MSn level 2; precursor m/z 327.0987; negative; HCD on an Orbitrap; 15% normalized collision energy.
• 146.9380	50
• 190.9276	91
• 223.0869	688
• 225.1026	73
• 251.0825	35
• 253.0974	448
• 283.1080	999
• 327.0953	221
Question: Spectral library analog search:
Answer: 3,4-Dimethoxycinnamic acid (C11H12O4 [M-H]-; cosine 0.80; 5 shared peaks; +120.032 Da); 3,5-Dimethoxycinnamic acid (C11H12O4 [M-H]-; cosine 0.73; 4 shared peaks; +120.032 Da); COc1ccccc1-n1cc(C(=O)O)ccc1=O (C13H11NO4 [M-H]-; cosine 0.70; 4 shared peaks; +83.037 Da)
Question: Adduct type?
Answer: [M-H]-
Question: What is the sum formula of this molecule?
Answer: C17H16N2O5
Question: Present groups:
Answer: carboxylic acid; methoxy; benzene ring; pyridine
Question: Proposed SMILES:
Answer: COc1cc2nc(O)c3c(C)nc(C)c(C(=O)O)c3c2cc1OC
